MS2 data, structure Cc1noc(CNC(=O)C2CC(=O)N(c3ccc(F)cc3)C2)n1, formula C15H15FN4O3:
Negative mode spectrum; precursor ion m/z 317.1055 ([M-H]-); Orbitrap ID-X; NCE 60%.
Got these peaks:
41.9980 815 CNO-
52.0187 53 C3H2N-
66.0343 55 C4H4N-
70.0293 50 C3H4NO-
71.0244 150 C2H3N2O-
82.0292 999 C4H4NO-
96.0086 67 C4H2NO2-
96.0449 73 C5H6NO-
97.0401 90 C4H5N2O-
98.0241 268 C4H4NO2-
109.0401 149 C5H5N2O-
110.0240 268 C5H4NO2-
110.0405 119 C6H5FN-
134.0402 38 C8H5FN-
137.0109 43
204.0456 65
